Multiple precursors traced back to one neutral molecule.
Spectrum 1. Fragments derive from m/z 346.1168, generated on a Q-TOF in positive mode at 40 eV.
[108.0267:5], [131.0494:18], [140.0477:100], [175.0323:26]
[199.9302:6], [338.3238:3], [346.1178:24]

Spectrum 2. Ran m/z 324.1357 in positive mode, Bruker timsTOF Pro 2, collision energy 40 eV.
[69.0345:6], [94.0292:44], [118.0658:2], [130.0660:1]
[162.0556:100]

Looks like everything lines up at 323.1276 from 346.1168 as [M+Na]+; 323.1284 from 324.1357 as [M+H]+ neutral.
{"formula": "C18H17N3O3", "fragments": "from the [M+Na]+ precursor, 140.0477 C8H7NNa+, 131.0494 C9H7O+", "smiles": "n1c(-c2ccco2)oc(C)c1CN1c2ccccc2CC1C(N)=O"}
